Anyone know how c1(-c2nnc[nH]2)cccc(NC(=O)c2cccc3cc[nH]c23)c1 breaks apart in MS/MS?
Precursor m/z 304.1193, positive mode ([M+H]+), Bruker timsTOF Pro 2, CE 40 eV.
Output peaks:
**Major (30-100%)** 116.050,144.046
**Moderate (5-30%)** 118.066,161.083
**Minor (0-5%)** 89.039,187.063,286.109
